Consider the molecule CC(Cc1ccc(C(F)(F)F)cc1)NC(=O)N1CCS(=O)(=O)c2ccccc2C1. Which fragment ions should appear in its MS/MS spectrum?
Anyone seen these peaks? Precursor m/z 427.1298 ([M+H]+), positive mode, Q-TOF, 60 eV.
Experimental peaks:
91.0546:43[C7H7+] 107.0497:10 109.0109:10[C6H5S+] 137.0060:10[C7H5OS+] 155.0167:14 159.0421:22[C8H6F3+] 169.0327:100 198.0592:55
CCS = 183.5
